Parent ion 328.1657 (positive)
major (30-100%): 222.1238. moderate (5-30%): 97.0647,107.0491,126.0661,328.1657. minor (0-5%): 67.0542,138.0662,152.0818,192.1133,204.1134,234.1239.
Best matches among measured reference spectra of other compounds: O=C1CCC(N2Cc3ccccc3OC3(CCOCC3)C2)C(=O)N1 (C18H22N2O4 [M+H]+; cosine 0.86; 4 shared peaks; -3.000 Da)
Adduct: [M+H]+
What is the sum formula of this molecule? C18H21N3O3
Major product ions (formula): 222.1238 C11H16N3O2+, 204.1134 C11H14N3O+, 126.0661 C5H8N3O+, 107.0491 C7H7O+, 97.0647 C6H9O+
Putative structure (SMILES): OCc1ccnc(N2Cc3ccccc3OC3(CCOCC3)C2)n1
What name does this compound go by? (2-{4,5-dihydro-3H-spiro[1,4-benzoxazepine-2,4'-oxan]-4-yl}pyrimidin-4-yl)methanol
MS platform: Orbitrap ID-X
Which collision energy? NCE 30%
